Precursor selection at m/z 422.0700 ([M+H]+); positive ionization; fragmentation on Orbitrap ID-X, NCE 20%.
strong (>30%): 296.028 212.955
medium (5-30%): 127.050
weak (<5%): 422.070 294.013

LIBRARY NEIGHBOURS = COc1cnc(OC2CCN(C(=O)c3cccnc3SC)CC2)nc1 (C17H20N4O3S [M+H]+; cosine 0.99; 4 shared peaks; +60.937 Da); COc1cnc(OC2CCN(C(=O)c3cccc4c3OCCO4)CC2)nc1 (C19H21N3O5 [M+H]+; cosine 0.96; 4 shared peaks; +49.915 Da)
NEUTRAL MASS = 421.0637
FORMULA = C18H20BrN3O4
NAME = 2-{[1-(2-bromo-5-methoxybenzoyl)piperidin-4-yl]oxy}-5-methoxypyrimidine
SMILES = COc1cnc(OC2CCN(C(=O)c3cc(OC)ccc3Br)CC2)nc1
